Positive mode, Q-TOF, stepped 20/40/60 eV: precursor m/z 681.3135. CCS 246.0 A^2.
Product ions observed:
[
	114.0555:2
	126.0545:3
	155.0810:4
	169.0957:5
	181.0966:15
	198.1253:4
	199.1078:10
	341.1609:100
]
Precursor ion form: [2M+H]+. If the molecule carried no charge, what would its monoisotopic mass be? 340.1535. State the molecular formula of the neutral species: C18H20N4O3. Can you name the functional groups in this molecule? amide, lactam, nitrile, benzene ring. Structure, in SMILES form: CNC(=O)C1CC(=O)N(C2CN(C(=O)Cc3cccc(C#N)c3)C2)C1. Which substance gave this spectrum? 1-{1-[2-(3-cyanophenyl)acetyl]azetidin-3-yl}-N-methyl-5-oxopyrrolidine-3-carboxamide.
